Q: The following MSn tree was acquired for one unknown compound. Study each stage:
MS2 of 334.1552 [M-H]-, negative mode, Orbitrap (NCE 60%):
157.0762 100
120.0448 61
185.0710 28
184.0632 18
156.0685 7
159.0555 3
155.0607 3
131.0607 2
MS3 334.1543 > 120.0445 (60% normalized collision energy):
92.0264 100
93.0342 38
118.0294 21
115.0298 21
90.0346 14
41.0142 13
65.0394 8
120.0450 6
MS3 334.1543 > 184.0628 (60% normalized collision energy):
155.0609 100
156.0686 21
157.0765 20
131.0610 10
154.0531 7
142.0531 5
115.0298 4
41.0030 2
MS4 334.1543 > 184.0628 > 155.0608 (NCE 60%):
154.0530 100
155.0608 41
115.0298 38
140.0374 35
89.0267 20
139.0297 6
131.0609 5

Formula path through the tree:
C20H20N3O2- -(C13H14N2O)-> C7H6NO-
C20H20N3O2- -(C9H12NO)-> C11H8N2O- -(CHO)-> C10H7N2-
1. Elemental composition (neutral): C20H21N3O2
2. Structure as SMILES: CCOc1ccc(N2CC(c3nc4ccc(C)cc4[nH]3)CC2=O)cc1
